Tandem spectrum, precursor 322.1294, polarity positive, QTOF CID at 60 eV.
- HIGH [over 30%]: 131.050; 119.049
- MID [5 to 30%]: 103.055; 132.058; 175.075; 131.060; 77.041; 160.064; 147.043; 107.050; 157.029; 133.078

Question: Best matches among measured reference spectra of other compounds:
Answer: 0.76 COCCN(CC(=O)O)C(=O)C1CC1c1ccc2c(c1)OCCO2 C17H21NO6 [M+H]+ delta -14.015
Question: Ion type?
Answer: [M+H]+
Question: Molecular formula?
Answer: C16H19NO6
Question: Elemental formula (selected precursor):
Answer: C16H20NO6+
Question: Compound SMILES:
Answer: CC(O)(CNC(=O)C1CC1c1ccc2c(c1)OCCO2)C(=O)O
